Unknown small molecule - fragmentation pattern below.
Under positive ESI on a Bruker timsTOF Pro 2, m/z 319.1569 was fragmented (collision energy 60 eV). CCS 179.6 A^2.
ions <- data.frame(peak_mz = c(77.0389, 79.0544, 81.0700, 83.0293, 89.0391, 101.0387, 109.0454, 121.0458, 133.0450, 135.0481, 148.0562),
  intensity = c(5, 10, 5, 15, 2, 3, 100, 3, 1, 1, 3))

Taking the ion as [M+H]+, the neutral mass is 319.1569 - 1.0073 = 318.1496 Da.
The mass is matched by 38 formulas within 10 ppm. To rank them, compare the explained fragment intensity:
C9H19FN10S -0.8 ppm, 100%
C16H19FN4O2 +1.3 ppm, 100%
C14H18F4N4 +9.0 ppm, 100%
C12H15FN10 +9.8 ppm, 100%
Fragment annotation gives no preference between C16H19FN4O2 and C14H18F4N4; C16H19FN4O2 is the formula (+1.3 ppm, RDBE 9).
Consistent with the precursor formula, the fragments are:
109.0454 C7H6F+, loss of C9H14N4O2; fluorobenzyl
81.0700 C6H9+, loss of C10H11FN4O2
79.0544 C6H7+, loss of C10H13FN4O2
77.0389 C6H5+, loss of C10H15FN4O2; phenyl
Product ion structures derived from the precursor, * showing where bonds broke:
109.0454 *Cc1cccc(F)c1
81.0700 *CCC1(*)CCC1
77.0389 *c1cccc(*)c1
The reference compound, O=C(NC1(CCO)CCC1)c1cn(Cc2cccc(F)c2)nn1, has the formula C16H19FN4O2.
